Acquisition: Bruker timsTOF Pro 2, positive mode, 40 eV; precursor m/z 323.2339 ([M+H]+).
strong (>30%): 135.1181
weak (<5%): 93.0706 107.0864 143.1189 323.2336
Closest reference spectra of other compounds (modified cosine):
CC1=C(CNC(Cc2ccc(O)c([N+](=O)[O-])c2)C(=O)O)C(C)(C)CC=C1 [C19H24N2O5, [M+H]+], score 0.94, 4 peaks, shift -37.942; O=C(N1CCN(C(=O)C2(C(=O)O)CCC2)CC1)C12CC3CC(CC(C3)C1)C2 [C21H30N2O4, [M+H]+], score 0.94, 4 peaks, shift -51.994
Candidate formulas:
C11H30N8OS (+0.9 ppm), C18H30N2O3 (+3.0 ppm), C12H31N6O2P (+6.2 ppm), C15H34N2O3S (-7.4 ppm), C18H33ClF2 (+8.5 ppm); 15 CHNOPSFCl formulas within 10 ppm
What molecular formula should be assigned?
C18H30N2O3
Proposed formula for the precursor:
C18H31N2O3+
Does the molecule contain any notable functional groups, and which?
amide; alcohol; tertiary amine; piperazine
Annotated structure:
O=C(N1CCN(CC(O)CO)CC1)C12CC3CC(CC(C3)C1)C2
